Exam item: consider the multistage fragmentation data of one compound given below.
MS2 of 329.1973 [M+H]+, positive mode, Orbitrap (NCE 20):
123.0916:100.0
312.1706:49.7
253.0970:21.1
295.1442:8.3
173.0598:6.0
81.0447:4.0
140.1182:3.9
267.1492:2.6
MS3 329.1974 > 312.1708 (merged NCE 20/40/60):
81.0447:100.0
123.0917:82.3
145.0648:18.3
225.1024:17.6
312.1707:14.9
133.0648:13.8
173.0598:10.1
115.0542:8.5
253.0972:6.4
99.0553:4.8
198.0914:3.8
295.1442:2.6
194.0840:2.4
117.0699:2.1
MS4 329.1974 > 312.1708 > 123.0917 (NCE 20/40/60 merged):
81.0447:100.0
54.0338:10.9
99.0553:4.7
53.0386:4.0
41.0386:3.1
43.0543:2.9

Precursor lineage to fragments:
C18H25N4O2+ -(H3N)-> C18H22N3O2+ -(C11H11NO2)-> C7H11N2+
Provide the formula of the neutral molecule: C18H24N4O2. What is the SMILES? COc1cccc2c1CCC2(N)C(=O)NCc1ccn(C(C)C)n1. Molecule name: 1-amino-4-methoxy-N-{[1-(propan-2-yl)-1H-pyrazol-3-yl]methyl}-2,3-dihydro-1H-indene-1-carboxamide.
